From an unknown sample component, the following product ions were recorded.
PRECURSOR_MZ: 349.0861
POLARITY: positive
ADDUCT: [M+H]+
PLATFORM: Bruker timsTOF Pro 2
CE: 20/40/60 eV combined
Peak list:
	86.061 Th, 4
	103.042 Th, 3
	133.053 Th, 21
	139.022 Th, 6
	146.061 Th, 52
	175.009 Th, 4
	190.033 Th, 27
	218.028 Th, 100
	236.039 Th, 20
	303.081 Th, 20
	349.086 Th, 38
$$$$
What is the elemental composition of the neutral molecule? C16H16N2O5S. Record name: 4-[2-(4-methoxyphenyl)-1,3-thiazole-4-carbonyl]morpholine-3-carboxylic acid. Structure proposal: COc1ccc(-c2nc(C(=O)N3CCOCC3C(=O)O)cs2)cc1.
